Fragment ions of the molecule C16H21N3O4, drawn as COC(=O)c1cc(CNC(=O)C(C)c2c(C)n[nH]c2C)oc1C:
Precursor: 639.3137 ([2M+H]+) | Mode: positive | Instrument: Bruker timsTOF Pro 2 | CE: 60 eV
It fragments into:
- >30%: 123.0919 [C7H11N2+], 153.0554 [C8H9O3+]
- 5-30%: 121.0293 [C7H5O2+], 192.0640 [C10H10NO3+]
- <5%: 195.1316
CCS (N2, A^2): 241.5
